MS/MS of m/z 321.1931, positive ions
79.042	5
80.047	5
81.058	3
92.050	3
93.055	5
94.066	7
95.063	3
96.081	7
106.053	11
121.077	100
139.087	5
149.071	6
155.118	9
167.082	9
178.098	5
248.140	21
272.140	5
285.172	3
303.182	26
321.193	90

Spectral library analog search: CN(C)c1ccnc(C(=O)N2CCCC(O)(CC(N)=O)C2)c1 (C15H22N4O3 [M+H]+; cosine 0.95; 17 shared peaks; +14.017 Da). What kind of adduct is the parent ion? [M+H]+. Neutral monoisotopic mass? 320.1848. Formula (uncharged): C16H24N4O3. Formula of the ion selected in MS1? C16H25N4O3+. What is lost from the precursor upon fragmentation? H2O (water) to 303.182. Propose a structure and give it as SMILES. CNC(=O)CC1(O)CCCN(C(=O)c2cc(N(C)C)ccn2)C1. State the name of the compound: 2-{1-[4-(dimethylamino)pyridine-2-carbonyl]-3-hydroxypiperidin-3-yl}-N-methylacetamide. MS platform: Bruker timsTOF Pro 2. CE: stepped 20/40/60 eV. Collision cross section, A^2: 177.5.
